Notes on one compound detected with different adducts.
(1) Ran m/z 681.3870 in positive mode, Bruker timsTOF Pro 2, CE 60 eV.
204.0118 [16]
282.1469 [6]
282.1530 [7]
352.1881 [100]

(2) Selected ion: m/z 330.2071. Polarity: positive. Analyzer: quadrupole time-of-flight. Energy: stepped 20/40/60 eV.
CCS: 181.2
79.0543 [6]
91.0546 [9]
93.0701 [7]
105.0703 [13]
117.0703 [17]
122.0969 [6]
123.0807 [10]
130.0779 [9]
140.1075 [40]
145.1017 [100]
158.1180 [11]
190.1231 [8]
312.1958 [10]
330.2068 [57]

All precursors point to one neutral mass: 329.1989 from 681.3870 as [2M+Na]+, 329.1998 from 330.2071 as [M+H]+.
Formula	C20H27NO3
Fragments	from the [M+H]+ precursor, 158.1180 C8H16NO2+; 145.1017 C11H13+; 140.1075 C8H14NO+; 117.0703 C9H9+; 105.0703 C8H9+
Smiles	O=C(Cc1ccc2c(c1)CCCC2)NC1CC(O)C12CCOCC2
